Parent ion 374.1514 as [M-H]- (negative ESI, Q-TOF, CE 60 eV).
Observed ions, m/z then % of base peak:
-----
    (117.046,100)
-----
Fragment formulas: 117.046 C7H5N2-
Give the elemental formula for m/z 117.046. C7H5N2-
Elemental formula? C22H21N3O3
Substructure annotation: carboxylic acid; amide; benzene ring; imidazole
Canonical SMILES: O=C(O)C12CC(C(=O)NCc3cccc(Cn4cnc5ccccc54)c3)(C1)C2
